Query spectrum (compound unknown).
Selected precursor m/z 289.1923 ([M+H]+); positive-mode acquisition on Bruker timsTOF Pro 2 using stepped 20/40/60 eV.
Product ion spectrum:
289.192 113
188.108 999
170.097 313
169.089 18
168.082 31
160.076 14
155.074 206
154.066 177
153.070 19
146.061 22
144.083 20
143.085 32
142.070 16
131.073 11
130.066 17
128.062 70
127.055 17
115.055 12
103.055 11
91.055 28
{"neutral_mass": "288.1838", "precursor_ion": "C17H25N2O2+", "fragments": "188.108 C12H14NO+, 170.097 C12H12N+, 155.074 C11H9N+", "formula": "C17H24N2O2", "rdbe": "7", "groups": "amide; methoxy; aniline nitrogen; benzene ring; pyrrolidine", "smiles": "COCC1CCN1C(=O)c1cc(C)ccc1N1CCCC1"}
